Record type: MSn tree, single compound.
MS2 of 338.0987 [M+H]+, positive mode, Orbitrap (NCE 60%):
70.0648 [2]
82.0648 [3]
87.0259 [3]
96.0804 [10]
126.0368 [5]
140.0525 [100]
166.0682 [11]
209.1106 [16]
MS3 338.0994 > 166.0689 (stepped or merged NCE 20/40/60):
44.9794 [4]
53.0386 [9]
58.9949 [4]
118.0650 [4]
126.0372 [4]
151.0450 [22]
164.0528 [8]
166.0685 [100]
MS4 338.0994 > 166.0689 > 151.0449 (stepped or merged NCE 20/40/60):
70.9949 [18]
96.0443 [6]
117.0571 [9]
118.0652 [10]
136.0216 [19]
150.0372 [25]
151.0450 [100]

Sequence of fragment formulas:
C15H20N3O2S2+ -(C6H8N2O2S)-> C9H12NS+ -(CH3)-> C8H9NS+
FORMULA	C15H19N3O2S2
SMILES	c1(C2CCCN(Cc3nc(C(=O)O)cs3)C2)nc(C)c(C)s1
